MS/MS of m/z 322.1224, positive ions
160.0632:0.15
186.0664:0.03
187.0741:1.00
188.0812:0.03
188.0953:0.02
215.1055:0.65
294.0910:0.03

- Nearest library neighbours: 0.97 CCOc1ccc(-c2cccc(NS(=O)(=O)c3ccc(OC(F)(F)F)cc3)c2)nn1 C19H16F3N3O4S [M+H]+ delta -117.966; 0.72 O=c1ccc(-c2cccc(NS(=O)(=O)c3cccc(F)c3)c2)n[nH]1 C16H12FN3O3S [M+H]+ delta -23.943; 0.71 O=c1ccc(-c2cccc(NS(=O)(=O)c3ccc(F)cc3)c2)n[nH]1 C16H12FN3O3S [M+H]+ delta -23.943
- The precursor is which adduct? [M+H]+
- What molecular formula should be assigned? C15H19N3O3S
- What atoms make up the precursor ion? C15H20N3O3S+
- Give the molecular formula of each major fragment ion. 294.0910 C13H16N3O3S+, 188.0812 C10H10N3O+, 187.0741 C10H9N3O+
- What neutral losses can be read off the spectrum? C2H4 (ethylene) to 294.0910
- Predicted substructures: aniline nitrogen; sulfonamide; benzene ring
- What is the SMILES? CCCS(=O)(=O)Nc1cccc(-c2ccc(OCC)nn2)c1
- Instrument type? Orbitrap ID-X
- CE: 45% (normalized)
